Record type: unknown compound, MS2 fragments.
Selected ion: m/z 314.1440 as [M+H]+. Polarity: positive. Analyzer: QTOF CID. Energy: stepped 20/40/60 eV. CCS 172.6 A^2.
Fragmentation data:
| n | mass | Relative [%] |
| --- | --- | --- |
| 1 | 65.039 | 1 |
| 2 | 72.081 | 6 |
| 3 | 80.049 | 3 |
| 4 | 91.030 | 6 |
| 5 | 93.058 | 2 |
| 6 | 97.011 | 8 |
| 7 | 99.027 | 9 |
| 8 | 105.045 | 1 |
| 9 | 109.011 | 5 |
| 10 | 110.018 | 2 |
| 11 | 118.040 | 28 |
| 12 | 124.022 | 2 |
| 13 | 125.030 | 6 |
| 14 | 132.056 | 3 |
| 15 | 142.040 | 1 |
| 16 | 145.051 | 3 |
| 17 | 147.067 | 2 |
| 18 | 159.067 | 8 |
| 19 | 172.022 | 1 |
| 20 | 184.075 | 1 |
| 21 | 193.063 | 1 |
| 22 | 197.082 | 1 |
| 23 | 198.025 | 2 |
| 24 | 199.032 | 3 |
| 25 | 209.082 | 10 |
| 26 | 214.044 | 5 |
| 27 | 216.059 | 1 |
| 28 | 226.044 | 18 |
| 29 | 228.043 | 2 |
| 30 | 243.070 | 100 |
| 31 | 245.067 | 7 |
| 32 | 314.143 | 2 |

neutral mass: 313.1361
formula: C16H19N5S
rdbe: 10
smiles: N#Cc1ccc(NCC(c2cccs2)N2CCCC2)nc1N
